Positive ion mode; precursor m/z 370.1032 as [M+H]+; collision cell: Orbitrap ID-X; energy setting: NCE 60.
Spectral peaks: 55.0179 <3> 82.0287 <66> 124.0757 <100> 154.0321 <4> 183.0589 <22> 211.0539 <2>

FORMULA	C16H17F2N3O3S
GROUPS	amide, thioether, benzene ring, pyrimidine
NAME	MMP-9-IN-1
SMILES	CCCc1cc(=O)[nH]c(SCC(=O)Nc2ccc(OC(F)F)cc2)n1
